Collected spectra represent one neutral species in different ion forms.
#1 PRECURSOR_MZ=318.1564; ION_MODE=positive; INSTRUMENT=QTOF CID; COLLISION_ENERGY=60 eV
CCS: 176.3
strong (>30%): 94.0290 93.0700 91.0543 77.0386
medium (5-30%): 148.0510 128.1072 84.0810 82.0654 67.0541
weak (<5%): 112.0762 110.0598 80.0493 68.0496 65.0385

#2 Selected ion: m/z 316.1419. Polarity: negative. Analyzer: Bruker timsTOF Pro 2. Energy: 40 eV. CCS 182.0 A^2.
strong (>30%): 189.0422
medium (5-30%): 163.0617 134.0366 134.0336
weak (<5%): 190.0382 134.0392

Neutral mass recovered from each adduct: 317.1491 from 318.1564 as [M+H]+, 317.1492 from 316.1419 as [M-H]-.
1. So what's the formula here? C15H19N5O3
2. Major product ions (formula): from the [M+H]+ precursor, 148.0510 C7H6N3O+, 94.0290 C5H4NO+, 93.0700 C7H9+, 91.0543 C7H7+, 77.0386 C6H5+
3. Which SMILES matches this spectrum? C(=O)(NCc1nc(-c2ccco2)n[nH]1)N1C2CCC1CC(O)C2
4. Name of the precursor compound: (1R,3S,5S)-N-{[3-(furan-2-yl)-1H-1,2,4-triazol-5-yl]methyl}-3-hydroxy-8-azabicyclo[3.2.1]octane-8-carboxamide
